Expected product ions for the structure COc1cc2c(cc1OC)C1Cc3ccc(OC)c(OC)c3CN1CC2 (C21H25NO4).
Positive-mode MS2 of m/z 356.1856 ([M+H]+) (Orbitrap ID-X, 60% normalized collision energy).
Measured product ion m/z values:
105.0695   4% = C8H9+; 131.0725   2% = C9H9N+; 133.0643   2% = C9H9O+; 148.0752   6% = C9H10NO+; 150.0671   12% = C9H10O2+; 151.0749   2% = C9H11O2+; 159.0674   3% = C10H9NO+; 165.0906   13% = C10H13O2+; 176.0703   11% = C10H10NO2+; 177.0781   16% = C10H11NO2+; 190.0858   3% = C11H12NO2+; 192.1015   100% = C11H14NO2+; 340.1538   2% = C20H22NO4+
